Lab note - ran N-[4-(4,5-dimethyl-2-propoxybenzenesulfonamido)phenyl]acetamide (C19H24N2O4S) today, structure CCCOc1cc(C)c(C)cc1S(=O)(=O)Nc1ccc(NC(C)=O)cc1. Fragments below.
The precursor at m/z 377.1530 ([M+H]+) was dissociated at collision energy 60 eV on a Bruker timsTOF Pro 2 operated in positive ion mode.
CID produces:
(123.056,201) (122.073,83) (108.069,999) (107.061,809) (107.050,153) (95.061,455)
(94.065,62) (80.050,543)
